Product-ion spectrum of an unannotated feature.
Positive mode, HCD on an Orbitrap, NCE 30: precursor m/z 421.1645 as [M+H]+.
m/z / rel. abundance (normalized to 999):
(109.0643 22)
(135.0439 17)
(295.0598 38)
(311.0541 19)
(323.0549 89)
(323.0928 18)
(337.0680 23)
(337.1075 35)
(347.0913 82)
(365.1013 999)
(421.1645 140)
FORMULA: C25H24O6
CLASS: Phenylpropanoids and polyketides > Flavonoids
NAME: Kuwanon A
SMILES: CC(C)=CCc1c(-c2ccc(O)c3c2OC(C)(C)C=C3)oc2cc(O)cc(O)c2c1=O
MAIN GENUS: Morus
